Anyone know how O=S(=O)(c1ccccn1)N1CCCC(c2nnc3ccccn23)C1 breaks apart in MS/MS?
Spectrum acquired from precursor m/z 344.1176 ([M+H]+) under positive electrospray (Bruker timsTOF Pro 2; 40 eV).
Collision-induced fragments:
120.056	462	C6H6N3+
146.072	774	C8H8N3+
170.072	230	C10H8N3+
172.088	458	C10H10N3+
173.094	298
186.104	769	C11H12N3+
201.115	291	C11H13N4+
344.119	999	C16H18N5O2S+
CCS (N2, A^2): 172.4
